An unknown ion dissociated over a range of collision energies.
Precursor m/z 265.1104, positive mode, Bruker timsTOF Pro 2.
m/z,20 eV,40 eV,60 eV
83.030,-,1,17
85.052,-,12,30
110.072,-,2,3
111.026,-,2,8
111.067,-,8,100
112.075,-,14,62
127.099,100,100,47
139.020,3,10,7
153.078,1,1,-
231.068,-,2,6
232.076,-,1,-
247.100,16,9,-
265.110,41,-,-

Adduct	[M+H]+
Fragments	247.100 C12H12FN4O+, 127.099 C5H11N4+, 85.052 C2H5N4+, 83.030 C5H4F+
Formula	C12H13FN4O2
Smiles	c1(NC(=O)c2cc(F)ccc2O)nnc(C(C)C)[nH]1
